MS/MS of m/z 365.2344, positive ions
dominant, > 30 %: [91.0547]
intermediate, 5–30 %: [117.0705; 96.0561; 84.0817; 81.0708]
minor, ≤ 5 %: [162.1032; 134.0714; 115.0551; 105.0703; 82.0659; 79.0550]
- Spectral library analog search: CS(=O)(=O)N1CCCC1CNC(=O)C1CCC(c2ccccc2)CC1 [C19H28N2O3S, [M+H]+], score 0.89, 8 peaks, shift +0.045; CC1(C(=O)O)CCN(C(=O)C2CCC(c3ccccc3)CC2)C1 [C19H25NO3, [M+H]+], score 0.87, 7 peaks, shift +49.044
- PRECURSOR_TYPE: [M+H]+
- Formula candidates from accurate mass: C22H28N4O (+2.2 ppm), C12H29FN10S (-2.8 ppm), C14H32N6O3S (+4.0 ppm), C21H32O5 (+5.9 ppm), C22H33FOS (+9.6 ppm); 28 CHNOPSFCl formulas within 10 ppm
- Assigned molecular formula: C22H28N4O
- What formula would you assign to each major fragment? 117.0705 C9H9+; 96.0561 C4H6N3+; 91.0547 C7H7+
- Any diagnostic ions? 91.0547 = benzyl/tropylium; 84.0817 = tetrahydropyridinium (piperidine type)
- What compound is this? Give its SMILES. O=C(C1CCC(c2ccccc2)CC1)N1CCC(Nc2cccnn2)CC1
- Exam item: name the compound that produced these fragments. N-[1-(4-phenylcyclohexanecarbonyl)piperidin-4-yl]pyridazin-3-amine
- Which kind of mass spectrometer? Bruker timsTOF Pro 2
- Collision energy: 60 eV
- Collision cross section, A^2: 195.8
